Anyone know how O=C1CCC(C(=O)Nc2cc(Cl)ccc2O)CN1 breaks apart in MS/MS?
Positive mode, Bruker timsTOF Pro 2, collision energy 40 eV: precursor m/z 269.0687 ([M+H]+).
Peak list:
70.066 / 22
72.046 / 7
84.045 / 9
98.061 / 100
114.011 / 55
126.056 / 8
126.996 / 45
130.068 / 6
142.008 / 49
144.022 / 56
156.023 / 8
168.023 / 8
170.002 / 11
180.022 / 23
192.011 / 8
194.037 / 34
198.032 / 28
207.033 / 6
212.046 / 7
224.048 / 7
